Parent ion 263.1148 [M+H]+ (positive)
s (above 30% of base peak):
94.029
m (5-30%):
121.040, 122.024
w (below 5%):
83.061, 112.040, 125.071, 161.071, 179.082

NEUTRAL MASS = 262.1066
FORMULA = C12H14N4O3
FRAGMENTS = 122.024 C6H4NO2+, 121.040 C6H5N2O+, 94.029 C5H4NO+
RDBE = 8
SMILES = CCC(NC(=O)c1ncccc1O)c1noc(C)n1
NAME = 3-hydroxy-N-[1-(5-methyl-1,2,4-oxadiazol-3-yl)propyl]pyridine-2-carboxamide
INSTRUMENT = Bruker timsTOF Pro 2
COLLISION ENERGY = 40 eV
CCS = 158.1
